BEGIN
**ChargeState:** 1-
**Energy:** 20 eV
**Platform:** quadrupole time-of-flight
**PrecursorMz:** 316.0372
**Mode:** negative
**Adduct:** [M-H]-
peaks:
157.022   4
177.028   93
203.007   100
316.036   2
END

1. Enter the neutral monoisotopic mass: 317.0446
2. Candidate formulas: C12H10F3N3O2S (-0.3 ppm), C14H8FN3O5 (-1.0 ppm), C14H14ClF2NOS (-2.5 ppm), C9H12Cl2F3N5 (+7.2 ppm); 71 CHNOPSFCl formulas within 10 ppm
3. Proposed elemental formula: C12H10F3N3O2S
4. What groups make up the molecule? urea; pyridine; thiophene; trifluoromethyl
5. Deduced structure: C(F)(F)(F)c1c[nH]c(=O)c(NC(=O)NCc2ccsc2)c1
